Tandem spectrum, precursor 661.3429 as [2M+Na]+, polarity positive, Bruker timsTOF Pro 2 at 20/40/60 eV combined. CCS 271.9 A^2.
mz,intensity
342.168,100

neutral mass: 319.1784
formula: C18H25NO4
